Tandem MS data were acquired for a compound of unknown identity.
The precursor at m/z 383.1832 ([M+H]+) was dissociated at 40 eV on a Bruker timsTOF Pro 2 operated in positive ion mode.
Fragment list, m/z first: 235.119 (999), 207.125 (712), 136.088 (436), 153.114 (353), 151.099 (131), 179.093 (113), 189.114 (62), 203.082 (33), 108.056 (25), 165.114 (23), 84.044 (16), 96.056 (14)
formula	C19H22N6O3
smiles	COc1ccc(-c2noc(CCC(=O)N3CCC(c4nnc[nH]4)CC3)n2)cc1
